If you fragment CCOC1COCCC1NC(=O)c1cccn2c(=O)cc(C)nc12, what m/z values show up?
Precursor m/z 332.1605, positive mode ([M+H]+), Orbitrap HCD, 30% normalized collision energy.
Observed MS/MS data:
55.0541; 3 | 83.0489; 100 | 85.0646; 4 | 99.0803; 2 | 186.0661; 9 | 187.0501; 10 | 204.0766; 10 | 205.0607; 18 | 268.1080; 4 | 286.1186; 46 | 332.1599; 22
